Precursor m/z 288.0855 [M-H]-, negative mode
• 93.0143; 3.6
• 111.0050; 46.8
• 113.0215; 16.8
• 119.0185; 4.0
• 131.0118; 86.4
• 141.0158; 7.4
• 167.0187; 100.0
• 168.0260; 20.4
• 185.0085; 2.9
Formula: C13H14F3NO3
Fragments: 167.0187 C8H3F2NO-; 131.0118 C6H2F3-; 111.0050 C6HF2-
Rdbe: 6
Smiles: CCC(C)N(CC(=O)O)C(=O)c1ccc(F)c(F)c1F
Instrument: Bruker timsTOF Pro 2
Collision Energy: 40 eV
Ccs: 160.2
